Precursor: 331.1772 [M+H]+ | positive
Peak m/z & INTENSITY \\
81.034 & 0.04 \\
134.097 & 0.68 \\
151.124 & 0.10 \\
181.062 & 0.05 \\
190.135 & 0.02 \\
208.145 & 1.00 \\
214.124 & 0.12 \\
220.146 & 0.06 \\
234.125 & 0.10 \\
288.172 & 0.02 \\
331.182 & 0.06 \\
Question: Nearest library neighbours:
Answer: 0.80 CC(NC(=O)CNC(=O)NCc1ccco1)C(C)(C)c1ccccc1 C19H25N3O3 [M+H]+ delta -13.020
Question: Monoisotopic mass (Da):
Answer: 330.1692
Question: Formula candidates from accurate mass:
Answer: C17H22N4O3 (+2.2 ppm), C11H23N8O2P (+5.3 ppm), C10H19FN10O2 (+6.9 ppm); 39 CHNOPSFCl formulas within 10 ppm
Question: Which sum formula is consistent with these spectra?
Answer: C17H22N4O3
Question: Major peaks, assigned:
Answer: 234.125 C12H16N3O2+, 208.145 C11H18N3O+, 181.062 C8H9N2O3+, 151.124 C9H15N2+, 134.097 C9H12N+, 81.034 C5H5O+
Question: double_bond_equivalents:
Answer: 9
Question: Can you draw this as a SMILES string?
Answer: CN(C)c1cccc(CNC(=O)CNC(=O)NCc2ccco2)c1
Question: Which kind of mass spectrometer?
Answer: Bruker timsTOF Pro 2
Question: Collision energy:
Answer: 20 eV
Question: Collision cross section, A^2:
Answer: 171.2
